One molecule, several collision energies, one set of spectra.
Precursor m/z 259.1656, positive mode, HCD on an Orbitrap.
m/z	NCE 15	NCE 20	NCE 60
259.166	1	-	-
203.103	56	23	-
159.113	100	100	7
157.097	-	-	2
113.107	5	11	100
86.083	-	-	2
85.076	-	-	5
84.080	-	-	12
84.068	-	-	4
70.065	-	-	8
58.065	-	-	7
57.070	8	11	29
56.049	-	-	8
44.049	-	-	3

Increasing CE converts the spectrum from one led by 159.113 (C7H15N2O2+) to one led by 113.107 (C6H13N2+).
Q: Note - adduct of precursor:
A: [M+H]+
Q: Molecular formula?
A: C12H22N2O4
Q: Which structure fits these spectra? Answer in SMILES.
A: N1(C(=O)OC(C)(C)C)CCN(C(C)C(=O)O)CC1
